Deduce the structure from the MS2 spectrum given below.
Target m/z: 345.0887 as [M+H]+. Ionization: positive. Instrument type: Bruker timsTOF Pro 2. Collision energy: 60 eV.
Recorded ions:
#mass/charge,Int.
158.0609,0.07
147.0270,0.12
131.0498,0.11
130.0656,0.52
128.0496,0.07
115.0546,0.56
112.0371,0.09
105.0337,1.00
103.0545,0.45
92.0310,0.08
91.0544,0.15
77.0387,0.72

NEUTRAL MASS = 344.0806
PRECURSOR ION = C15H16F3N2O2S+
FRAGMENTS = 130.0656 C9H8N+, 112.0371 C3H5F3N+, 77.0387 C6H5+
DIAGNOSTIC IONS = 77.0387 = phenyl
FORMULA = C15H15F3N2O2S
RDBE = 8
GROUPS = amide; thioether; benzene ring; trifluoromethyl
SMILES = CC(SCc1cc(-c2ccccc2)on1)C(=O)NCC(F)(F)F
